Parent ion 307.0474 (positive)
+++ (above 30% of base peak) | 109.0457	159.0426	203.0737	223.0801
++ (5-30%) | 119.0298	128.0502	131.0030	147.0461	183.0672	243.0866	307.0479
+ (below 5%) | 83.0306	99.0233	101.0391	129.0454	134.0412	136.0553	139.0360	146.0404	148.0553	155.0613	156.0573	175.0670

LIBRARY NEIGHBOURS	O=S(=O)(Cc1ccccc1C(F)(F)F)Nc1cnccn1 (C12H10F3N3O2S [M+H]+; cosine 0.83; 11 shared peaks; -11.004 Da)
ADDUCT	[M+H]+
FORMULA	C10H9F3N4O2S
FRAGMENTS	159.0426 C8H6F3+, 131.0030 C2H3N4OS+
SMILES	O=S(=O)(Cc1ccccc1C(F)(F)F)Nc1nnc[nH]1
INSTRUMENT	Bruker timsTOF Pro 2
COLLISION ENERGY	20/40/60 eV combined
CCS	155.4
